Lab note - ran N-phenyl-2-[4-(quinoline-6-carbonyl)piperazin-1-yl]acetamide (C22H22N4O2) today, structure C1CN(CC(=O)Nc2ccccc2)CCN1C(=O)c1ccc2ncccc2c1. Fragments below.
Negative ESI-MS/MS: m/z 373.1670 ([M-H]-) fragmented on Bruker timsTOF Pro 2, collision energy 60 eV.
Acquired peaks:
| m/e | height (%) |
| :-: | :-: |
| 92.0507 | 100 |
| 117.0553 | 5 |
| 118.0671 | 6 |
| 128.0505 | 40 |
| 170.0633 | 5 |
| 179.0608 | 6 |
| 195.0555 | 18 |
CCS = 203.8
